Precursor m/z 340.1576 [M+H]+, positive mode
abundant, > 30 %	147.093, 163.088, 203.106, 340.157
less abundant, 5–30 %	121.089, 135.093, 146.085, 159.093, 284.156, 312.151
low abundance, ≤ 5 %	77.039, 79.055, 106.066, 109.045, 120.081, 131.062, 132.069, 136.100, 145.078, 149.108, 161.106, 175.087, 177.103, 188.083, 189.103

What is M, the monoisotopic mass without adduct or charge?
339.1495
Candidate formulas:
C18H18FN5O (+2.3 ppm), C10H25N7O2S2 (-2.3 ppm), C10H22FN7O3S (+4.2 ppm), C12H20F3N5O3 (-4.4 ppm), C15H24F3NO2S (+6.9 ppm); 41 CHNOPSFCl formulas within 10 ppm
So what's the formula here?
C18H18FN5O
Label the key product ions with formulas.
163.088 C9H11N2O+, 109.045 C7H6F+, 77.039 C6H5+
What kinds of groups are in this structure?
amide; benzene ring; pyridine; aryl fluoride
Annotation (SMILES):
c1(C)cc(C)nc(C)c1NC(=O)c1cn(Cc2cccc(F)c2)nn1
Which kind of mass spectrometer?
Bruker timsTOF Pro 2
Which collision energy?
20/40/60 eV combined
CCS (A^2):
189.6
